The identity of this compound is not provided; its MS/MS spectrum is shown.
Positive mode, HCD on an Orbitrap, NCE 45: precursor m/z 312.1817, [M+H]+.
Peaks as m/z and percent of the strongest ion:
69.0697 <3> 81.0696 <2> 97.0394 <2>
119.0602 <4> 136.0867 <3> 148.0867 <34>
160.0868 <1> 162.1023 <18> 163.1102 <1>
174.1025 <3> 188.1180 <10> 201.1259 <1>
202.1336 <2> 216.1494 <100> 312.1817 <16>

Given [M+H]+, one obtains M = 312.1817 - 1.0073 = 311.1744 Da.
Got 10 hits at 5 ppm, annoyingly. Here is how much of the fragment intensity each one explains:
C17H21N5O -0.6 ppm, 100%
C9H23ClFN9 -1.5 ppm, 65%
C14H22FN5O2 -4.3 ppm, 100%
Rather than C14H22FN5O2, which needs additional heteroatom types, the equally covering C17H21N5O is selected (-0.6 ppm, RDBE 10).
Top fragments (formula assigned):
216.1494 C13H18N3+, loss of C4H4N2O
188.1180 C11H14N3+, loss of C6H8N2O
162.1023 C9H12N3+, loss of C8H10N2O
148.0867 C8H10N3+, loss of C9H12N2O
119.0602 C7H7N2+, loss of C10H15N3O
Parts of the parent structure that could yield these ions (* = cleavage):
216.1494 *CC1CCN(c2ccnc(C3CC3)n2)CC1
188.1180 *CCN(CC*)c1ccnc(C2CC2)n1
119.0602 *c1ccnc(C2CC2)n1
Structure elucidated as c1cnc(OCC2CCN(c3ccnc(C4CC4)n3)CC2)cn1; its formula is C17H21N5O.
